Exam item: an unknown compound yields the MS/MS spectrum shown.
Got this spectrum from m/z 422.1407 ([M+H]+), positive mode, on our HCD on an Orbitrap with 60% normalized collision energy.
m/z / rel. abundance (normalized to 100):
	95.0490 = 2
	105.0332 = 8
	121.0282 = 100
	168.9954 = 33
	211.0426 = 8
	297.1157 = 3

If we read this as [M+H]+, the neutral should be 422.1407 - 1.0073 = 421.1334 Da.
Elemental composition C24H23NO4S (-3.2 ppm, RDBE 14), picked from 87 formulas within 5 ppm.
Subformula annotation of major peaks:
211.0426 C10H11O3S+, loss of C14H13NO
168.9954 C7H5O3S+, loss of C17H19NO
105.0332 C7H5O+, loss of C17H19NO3S; benzoyl
Match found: C24H23NO4S / Cc1ccc(NC(=O)c2ccc(S(=O)(=O)C(C)C)cc2)c(C(=O)c2ccccc2)c1
